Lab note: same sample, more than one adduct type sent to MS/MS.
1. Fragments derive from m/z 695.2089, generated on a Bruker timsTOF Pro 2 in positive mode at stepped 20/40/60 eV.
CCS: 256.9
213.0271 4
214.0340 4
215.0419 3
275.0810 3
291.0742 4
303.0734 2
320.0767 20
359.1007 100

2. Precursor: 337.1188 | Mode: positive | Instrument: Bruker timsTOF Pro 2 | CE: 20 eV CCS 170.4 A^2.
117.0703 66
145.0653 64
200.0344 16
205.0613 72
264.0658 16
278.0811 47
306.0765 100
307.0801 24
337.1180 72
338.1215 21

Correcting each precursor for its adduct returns 336.1098 from 695.2089 as [2M+Na]+, 336.1115 from 337.1188 as [M+H]+.
- State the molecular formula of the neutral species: C19H16N2O4
- Main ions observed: from the [2M+Na]+ precursor, 359.1007 C19H16N2NaO4+, 291.0742 C15H12N2NaO3+, 213.0271 C9H6N2NaO3+
- Best-matching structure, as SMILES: C#CCOc1ccccc1CN(C)C(=O)c1ncoc1-c1ccco1
